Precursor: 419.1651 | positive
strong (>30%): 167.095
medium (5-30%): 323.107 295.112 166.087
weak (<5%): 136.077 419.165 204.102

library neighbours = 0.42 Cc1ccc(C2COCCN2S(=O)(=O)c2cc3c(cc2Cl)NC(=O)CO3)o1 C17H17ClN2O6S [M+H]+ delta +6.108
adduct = [M+H]+
neutral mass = 418.1562
formula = C21H26N2O5S
fragments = 323.107 C15H19N2O4S+, 295.112 C14H19N2O3S+, 167.095 C9H13NO2+
groups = amide, sulfonamide, benzene ring, morpholine, furan
smiles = C1CN(C(C)=O)CCc2cc(S(=O)(=O)N3CCOCC3c3ccc(C)o3)ccc21
instrument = Bruker timsTOF Pro 2
collision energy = 20 eV
